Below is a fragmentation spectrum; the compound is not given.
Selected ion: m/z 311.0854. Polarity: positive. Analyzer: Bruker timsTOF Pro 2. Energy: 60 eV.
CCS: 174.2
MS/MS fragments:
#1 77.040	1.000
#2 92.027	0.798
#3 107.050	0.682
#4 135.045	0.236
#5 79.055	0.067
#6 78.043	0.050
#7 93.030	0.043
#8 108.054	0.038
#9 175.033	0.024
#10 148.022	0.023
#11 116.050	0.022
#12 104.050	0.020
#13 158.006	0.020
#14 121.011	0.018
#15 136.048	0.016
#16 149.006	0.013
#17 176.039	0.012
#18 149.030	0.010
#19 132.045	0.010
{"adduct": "[M+H]+", "neutral_mass": "310.0776", "precursor_ion": "C17H15N2O2S+", "fragments": "107.050 C7H7O+, 92.027 C6H4O+, 77.040 C6H5+", "diagnostic_ions": "135.045 = methylenedioxybenzyl or methoxybenzoyl; 77.040 = phenyl", "formula": "C17H14N2O2S", "rdbe": "12", "groups": "amide; methoxy; benzene ring; thiazole", "smiles": "COc1cccc(C(=O)Nc2scnc2-c2ccccc2)c1"}
